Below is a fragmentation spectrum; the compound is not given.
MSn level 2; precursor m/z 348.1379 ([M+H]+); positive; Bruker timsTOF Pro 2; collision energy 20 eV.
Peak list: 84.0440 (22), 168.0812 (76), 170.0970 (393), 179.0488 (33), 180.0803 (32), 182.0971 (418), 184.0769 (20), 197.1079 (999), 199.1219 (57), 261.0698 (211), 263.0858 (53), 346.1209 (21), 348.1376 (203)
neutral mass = 347.1304
precursor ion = C17H22N3O3S+
fragments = 263.0858 C13H15N2O2S+, 261.0698 C13H13N2O2S+, 199.1219 C13H15N2+, 197.1079 C13H13N2+, 182.0971 C13H12N+, 179.0488 C5H11N2O3S+, 170.0970 C12H12N+, 168.0812 C12H10N+
neutral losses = C4H9NO (morpholine) to 261.0698
formula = C17H21N3O3S
smiles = O=S(=O)(N1CC=C(c2c[nH]c3ccccc23)CC1)N1CCOCC1
